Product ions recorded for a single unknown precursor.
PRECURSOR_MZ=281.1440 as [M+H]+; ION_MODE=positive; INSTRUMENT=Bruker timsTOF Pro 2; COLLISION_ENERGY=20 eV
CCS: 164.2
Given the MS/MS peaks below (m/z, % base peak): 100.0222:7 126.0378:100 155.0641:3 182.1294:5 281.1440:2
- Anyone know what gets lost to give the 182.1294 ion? C4H5NS
- Write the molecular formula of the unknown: C13H20N4OS
- Does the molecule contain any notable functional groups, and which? secondary amine, thiazole
- In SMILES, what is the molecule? Cc1csc(C(C)NCc2nc(C(C)(C)C)no2)n1
- Compound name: [(3-tert-butyl-1,2,4-oxadiazol-5-yl)methyl][1-(4-methyl-1,3-thiazol-2-yl)ethyl]amine
